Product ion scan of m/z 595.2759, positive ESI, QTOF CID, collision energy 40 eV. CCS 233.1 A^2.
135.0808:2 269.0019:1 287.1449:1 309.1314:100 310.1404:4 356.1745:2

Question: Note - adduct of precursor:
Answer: [2M+Na]+
Question: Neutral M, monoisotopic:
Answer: 286.1430
Question: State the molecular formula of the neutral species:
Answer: C15H18N4O2
Question: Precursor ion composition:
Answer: C30H36N8NaO4+
Question: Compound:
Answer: 5-({[3-(propan-2-yl)-1,2,4-oxadiazol-5-yl]methyl}amino)-1,2,3,4-tetrahydroisoquinolin-1-one
Question: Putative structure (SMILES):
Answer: CC(C)c1noc(CNc2cccc3c2CCNC3=O)n1
